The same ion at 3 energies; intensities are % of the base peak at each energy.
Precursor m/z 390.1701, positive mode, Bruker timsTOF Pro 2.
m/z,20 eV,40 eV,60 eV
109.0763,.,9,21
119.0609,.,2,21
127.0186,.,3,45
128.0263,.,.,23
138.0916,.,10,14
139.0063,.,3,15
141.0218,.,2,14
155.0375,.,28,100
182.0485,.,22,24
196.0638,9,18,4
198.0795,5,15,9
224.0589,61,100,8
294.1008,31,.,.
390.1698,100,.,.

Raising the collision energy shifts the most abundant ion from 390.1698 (C19H25ClN5O2+) to 155.0375 (C7H8ClN2+).
Q: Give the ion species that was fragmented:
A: [M+H]+
Q: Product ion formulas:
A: 294.1008 C14H17ClN3O2+, 224.0589 C10H11ClN3O+, 198.0795 C9H13ClN3+, 196.0638 C9H11ClN3+, 182.0485 C8H9ClN3+, 155.0375 C7H8ClN2+, 141.0218 C6H6ClN2+, 139.0063 C6H4ClN2+
Q: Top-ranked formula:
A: C19H24ClN5O2
Q: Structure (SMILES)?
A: c1(Cl)cnccc1N1CCN(C(=O)C2CCOC2c2cnn(CC)c2)CC1
